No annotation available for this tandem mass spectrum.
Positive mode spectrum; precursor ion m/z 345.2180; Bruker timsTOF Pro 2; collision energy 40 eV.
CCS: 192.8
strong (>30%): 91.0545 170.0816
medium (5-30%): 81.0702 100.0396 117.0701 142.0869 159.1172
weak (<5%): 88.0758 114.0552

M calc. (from [M+H]+): 345.2180 - 1.0073 = 344.2107 Da
10 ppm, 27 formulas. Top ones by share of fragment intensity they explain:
C17H29FN2O4 -1.2 ppm, 93%
C20H28N2O3 +2.1 ppm, 100%
C18H30F2N2S +2.8 ppm, 87%
C17H32N2O3S -7.7 ppm, 93%
C20H28N2O3 (+2.1 ppm, RDBE 8) gives the best fit to the product ions.
Product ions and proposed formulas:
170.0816 C8H12NO3+, loss of C12H17N
159.1172 C12H15+, loss of C8H14N2O3
142.0869 C7H12NO2+, loss of C13H17NO
117.0701 C9H9+, loss of C11H20N2O3
114.0552 C5H8NO2+, loss of C15H21NO
100.0396 C4H6NO2+, loss of C16H23NO
91.0545 C7H7+, loss of C13H22N2O3; benzyl/tropylium
88.0758 C4H10NO+, loss of C16H19NO2
81.0702 C6H9+, loss of C14H20N2O3
Possible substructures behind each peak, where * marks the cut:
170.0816 *C(=O)CCC(=O)N1CCOCC1
159.1172 *C(c1ccccc1)C1CCCC1
142.0869 *CCC(=O)N1CCOCC1
114.0552 *C(=O)N1CCOCC1
In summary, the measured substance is O=C(CCC(=O)N1CCOCC1)NC(c1ccccc1)C1CCCC1, of composition C20H28N2O3.
